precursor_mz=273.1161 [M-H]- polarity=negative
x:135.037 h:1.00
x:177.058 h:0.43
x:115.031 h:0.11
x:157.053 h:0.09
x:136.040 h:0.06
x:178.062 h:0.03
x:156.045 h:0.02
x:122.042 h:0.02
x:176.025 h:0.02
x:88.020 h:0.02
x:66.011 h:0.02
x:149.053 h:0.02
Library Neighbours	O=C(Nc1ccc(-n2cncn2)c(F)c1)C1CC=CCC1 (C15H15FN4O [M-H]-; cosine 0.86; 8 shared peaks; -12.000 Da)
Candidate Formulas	C14H15FN4O (+1.4 ppm), C10H20F2O6 (+2.1 ppm), C11H21F3O2S (+7.1 ppm), C15H24Cl2 (-7.8 ppm); 21 CHNOPSFCl formulas within 10 ppm
Formula	C14H15FN4O
Fragments	177.058 C8H6FN4-; 157.053 C8H5N4-
Smiles	CC1(C)CC1C(=O)Nc1ccc(-n2cncn2)c(F)c1
Name	(1S)-N-[3-fluoro-4-(1H-1,2,4-triazol-1-yl)phenyl]-2,2-dimethylcyclopropane-1-carboxamide
Instrument	Bruker timsTOF Pro 2
Collision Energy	40 eV
Ccs	166.6
